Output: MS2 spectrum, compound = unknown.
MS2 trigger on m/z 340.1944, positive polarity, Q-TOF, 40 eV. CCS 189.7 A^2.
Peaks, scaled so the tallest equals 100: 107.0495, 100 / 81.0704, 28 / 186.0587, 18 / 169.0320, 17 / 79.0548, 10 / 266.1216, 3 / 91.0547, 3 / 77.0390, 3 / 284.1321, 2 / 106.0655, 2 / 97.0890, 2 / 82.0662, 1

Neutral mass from [M+H]+: 340.1944 - 1.0073 = 339.1871 Da.
Of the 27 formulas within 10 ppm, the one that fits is C18H29NO3S (+0.9 ppm, RDBE 5).
Annotated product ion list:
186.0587 C8H12NO2S+, loss of C10H18O
169.0320 C8H9O2S+, loss of C10H21NO
107.0495 C7H7O+, loss of C11H23NO2S
81.0704 C6H9+, loss of C12H21NO3S
79.0548 C6H7+, loss of C12H23NO3S
Best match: CC(C)(C)OC1CC(NCc2ccc(S(C)(=O)=O)cc2)C1(C)C [C18H29NO3S]
